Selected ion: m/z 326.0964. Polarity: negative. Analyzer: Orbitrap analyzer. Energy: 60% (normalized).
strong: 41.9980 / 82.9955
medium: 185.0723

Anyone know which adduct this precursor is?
[M-H]-
Composition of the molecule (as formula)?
C17H17N3O2S
Label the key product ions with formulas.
185.0723 C11H9N2O-, 82.9955 C4H3S-, 41.9980 CNO-
Which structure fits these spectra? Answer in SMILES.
CC(=NNC(=O)c1cccs1)c1cccc(NC(=O)C2CC2)c1
